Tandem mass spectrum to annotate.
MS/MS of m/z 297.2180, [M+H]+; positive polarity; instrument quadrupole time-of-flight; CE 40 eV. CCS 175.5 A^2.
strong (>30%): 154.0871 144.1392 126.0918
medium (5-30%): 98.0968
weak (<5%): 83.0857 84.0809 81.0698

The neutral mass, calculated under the [M+H]+ assumption, is 297.2180 - 1.0073 = 296.2107 Da.
Searched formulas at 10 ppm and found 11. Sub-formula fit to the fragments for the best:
C9H28N8OS +0.2 ppm, 81%
C16H28N2O3 +2.5 ppm, 100%
C11H29ClN6O +5.4 ppm, 74%
In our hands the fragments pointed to C16H28N2O3: +2.5 ppm, RDBE 4.
Proposed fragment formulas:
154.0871 C8H12NO2+, loss of C8H17NO
144.1392 C8H18NO+, loss of C8H11NO2
126.0918 C7H12NO+, loss of C9H17NO2
98.0968 C6H12N+, loss of C10H17NO3
83.0857 C6H11+, loss of C10H18N2O3
Assign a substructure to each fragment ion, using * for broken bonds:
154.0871 *C(=O)CC1CCCCNC1=O
144.1392 *N1CCC(CCCO)CC1
126.0918 *CC1CCCCNC1=O
98.0968 *CC1CCN(*)CC1
Identity: 3-{2-[4-(3-hydroxypropyl)piperidin-1-yl]-2-oxoethyl}azepan-2-one, C16H28N2O3, structure O=C1NCCCCC1CC(=O)N1CCC(CCCO)CC1.
